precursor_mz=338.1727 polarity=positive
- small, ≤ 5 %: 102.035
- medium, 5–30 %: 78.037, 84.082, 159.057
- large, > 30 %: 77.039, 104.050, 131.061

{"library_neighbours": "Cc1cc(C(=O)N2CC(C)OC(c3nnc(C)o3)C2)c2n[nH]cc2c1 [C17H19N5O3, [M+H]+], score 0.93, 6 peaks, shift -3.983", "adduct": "[M+H]+", "candidate_formulas": "C17H19N7O (+0.9 ppm), C12H25FN5O3P (-7.4 ppm), C11H24ClN7O3 (+7.4 ppm); 38 CHNOPSFCl formulas within 10 ppm", "formula": "C17H19N7O", "diagnostic_ions": "84.082 = tetrahydropyridinium (piperidine type); 77.039 = phenyl", "smiles": "Cc1cc(C(=O)N2CCCC(n3cccn3)C2)ccc1-n1cnnn1", "instrument": "Bruker timsTOF Pro 2", "collision_energy": "60 eV", "ccs": "186.2"}
